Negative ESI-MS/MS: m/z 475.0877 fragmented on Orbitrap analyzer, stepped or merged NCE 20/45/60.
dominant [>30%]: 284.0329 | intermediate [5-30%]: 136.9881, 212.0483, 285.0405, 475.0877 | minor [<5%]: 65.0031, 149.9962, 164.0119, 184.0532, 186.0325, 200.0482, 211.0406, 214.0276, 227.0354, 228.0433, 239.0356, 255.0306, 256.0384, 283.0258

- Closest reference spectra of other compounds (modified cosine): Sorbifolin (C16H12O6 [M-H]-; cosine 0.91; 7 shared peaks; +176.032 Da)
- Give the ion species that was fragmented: [M-H]-
- Molecular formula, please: C22H20O12
- Which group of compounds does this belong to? Phenylpropanoids and polyketides / Flavonoids
- NPClassifier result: Shikimates and Phenylpropanoids > Flavonoids > Flavones
- What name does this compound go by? Scutellarin methylester
- Give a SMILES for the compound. COC(=O)C1OC(Oc2cc3oc(-c4ccc(O)cc4)cc(=O)c3c(O)c2O)C(O)C(O)C1O
